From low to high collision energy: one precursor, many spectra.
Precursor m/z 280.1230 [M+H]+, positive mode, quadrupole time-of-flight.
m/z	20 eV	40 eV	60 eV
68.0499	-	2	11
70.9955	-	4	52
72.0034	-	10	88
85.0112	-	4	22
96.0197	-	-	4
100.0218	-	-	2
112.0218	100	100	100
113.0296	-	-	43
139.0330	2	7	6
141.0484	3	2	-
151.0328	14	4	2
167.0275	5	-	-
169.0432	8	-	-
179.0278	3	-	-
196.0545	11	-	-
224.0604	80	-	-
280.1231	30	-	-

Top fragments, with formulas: 224.0604 C8H10N5OS+; 113.0296 C5H7NS+; 112.0218 C5H6NS+. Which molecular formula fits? C12H17N5OS. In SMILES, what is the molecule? Cc1csc(CNC(=O)c2cn(C(C)(C)C)nn2)n1.
